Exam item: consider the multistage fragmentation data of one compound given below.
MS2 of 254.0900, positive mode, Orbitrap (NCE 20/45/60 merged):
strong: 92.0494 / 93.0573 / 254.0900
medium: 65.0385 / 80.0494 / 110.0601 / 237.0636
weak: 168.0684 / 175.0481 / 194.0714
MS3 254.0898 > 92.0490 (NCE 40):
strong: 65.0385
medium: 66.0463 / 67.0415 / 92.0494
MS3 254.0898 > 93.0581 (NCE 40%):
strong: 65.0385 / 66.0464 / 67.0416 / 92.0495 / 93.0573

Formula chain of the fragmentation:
C12H11F3N3+ -(C6H5F3N2)-> C6H6N+
C12H11F3N3+ -(C6H4F3N2)-> C6H7N+
Adduct	[M+H]+
Formula	C12H10F3N3
Smiles	FC(F)(F)c1ccnc(NCc2cccnc2)c1
Name	N-[(pyridin-3-yl)methyl]-4-(trifluoromethyl)pyridin-2-amine
